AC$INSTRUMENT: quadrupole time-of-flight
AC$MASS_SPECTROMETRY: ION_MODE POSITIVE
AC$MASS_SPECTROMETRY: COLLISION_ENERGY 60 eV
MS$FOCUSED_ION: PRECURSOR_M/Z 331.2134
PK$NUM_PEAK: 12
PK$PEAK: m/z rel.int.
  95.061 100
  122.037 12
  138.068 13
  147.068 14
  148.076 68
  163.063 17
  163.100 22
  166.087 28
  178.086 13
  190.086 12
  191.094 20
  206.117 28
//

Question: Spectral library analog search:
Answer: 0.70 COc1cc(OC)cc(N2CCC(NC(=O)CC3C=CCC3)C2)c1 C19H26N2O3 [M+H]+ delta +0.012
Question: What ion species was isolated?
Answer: [M+H]+
Question: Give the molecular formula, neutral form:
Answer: C18H26N4O2
Question: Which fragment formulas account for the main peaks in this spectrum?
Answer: 206.117 C12H16NO2+, 148.076 C9H10NO+, 95.061 C5H7N2+
Question: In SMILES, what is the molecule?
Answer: c1c(OC)cc(OC)cc1N1CCC(N(C)Cc2c[nH]nc2C)C1
